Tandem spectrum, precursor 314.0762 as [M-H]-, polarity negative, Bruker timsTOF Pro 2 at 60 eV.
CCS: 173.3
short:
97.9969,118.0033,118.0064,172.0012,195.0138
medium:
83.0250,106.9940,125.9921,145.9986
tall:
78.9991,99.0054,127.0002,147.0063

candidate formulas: C13H12F3N3O3 (+1.3 ppm), C10H13F4N3O4 (-2.4 ppm), C11H17F3NO4P (-4.0 ppm); 55 CHNOPSFCl formulas within 10 ppm
formula: C13H12F3N3O3
fragments: 147.0063 C6H2F3O-; 145.9986 C6HF3O-; 127.0002 C6HF2O-; 99.0054 C5HF2-; 83.0250 C3H3N2O-
smiles: CCC(NC(=O)c1cc(F)c(F)c(O)c1F)c1noc(C)n1
